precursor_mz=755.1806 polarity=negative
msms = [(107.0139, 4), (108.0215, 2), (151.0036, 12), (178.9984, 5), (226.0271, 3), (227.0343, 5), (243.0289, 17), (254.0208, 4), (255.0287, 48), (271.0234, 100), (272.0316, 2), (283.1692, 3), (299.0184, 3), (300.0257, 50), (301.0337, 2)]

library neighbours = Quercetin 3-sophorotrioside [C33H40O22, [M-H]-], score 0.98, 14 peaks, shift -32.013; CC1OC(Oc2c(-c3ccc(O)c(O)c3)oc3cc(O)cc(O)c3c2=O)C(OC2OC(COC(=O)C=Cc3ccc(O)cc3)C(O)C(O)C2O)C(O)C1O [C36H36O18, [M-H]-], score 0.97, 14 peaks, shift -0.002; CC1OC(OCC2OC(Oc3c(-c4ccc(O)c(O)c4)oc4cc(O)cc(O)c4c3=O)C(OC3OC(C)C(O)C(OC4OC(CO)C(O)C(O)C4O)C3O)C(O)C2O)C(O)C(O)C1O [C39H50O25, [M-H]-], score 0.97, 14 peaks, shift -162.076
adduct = [M-H]-
formula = C36H36O18
fragments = 300.0257 C15H8O7-; 271.0234 C14H7O6-; 255.0287 C14H7O5-
diagnostic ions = 151.0036 = flavonoid A-ring RDA ion (1,3A-)
class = Flavonoids / Flavonoid glycosides
groups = ester; phenol; alcohol; glycoside; benzene ring
name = Variabiloside E
smiles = CC1OC(OCC2OC(Oc3c(-c4ccc(O)c(O)c4)oc4cc(O)cc(O)c4c3=O)C(O)C(O)C2OC(=O)C=Cc2ccc(O)cc2)C(O)C(O)C1O
main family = Rubiaceae
instrument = Orbitrap ID-X
collision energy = NCE 60%
